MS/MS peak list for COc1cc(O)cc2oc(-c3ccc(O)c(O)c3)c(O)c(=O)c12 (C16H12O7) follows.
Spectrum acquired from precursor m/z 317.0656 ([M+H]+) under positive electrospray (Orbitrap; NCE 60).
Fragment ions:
301.0346 100
302.0424 83
228.0420 37
274.0476 36
137.0233 22
229.0499 17
245.0446 16
110.0362 14
153.0182 13
257.0447 12
200.0468 11
285.0399 11
273.0397 8
136.0155 8
256.0369 6
204.0420 6
317.0658 6
193.0134 5
217.0499 3
92.0256 3
